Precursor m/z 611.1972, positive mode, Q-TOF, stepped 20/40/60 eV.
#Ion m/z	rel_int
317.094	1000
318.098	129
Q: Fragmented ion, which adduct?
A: [2M+Na]+
Q: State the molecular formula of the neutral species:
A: C14H18N2O3S
